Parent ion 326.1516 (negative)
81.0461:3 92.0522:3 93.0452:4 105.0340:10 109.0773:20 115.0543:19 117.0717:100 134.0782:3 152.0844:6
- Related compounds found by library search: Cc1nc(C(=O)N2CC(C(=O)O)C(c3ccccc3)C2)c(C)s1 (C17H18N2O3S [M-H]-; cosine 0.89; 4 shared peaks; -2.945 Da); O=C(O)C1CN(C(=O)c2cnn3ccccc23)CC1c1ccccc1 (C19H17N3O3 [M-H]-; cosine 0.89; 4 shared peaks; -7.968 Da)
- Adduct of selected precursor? [M-H]-
- Formulas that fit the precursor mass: C9H23FN7O3P (+1.4 ppm), C18H21N3O3 (+1.8 ppm), C17H26ClNO3 (-3.8 ppm), C13H27FNO5P (-6.8 ppm); 36 CHNOPSFCl formulas within 10 ppm
- Which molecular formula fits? C18H21N3O3
- Formula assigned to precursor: C18H20N3O3-
- Assign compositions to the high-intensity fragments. 152.0844 C7H10N3O-; 117.0717 C9H9-; 115.0543 C9H7-; 109.0773 C6H9N2-; 93.0452 C5H5N2-
- Top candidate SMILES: CCCc1cc(C(=O)N2CC(C(=O)O)C(c3ccccc3)C2)[nH]n1
- Instrument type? Bruker timsTOF Pro 2
- Which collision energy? 60 eV
- Collision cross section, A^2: 185.2
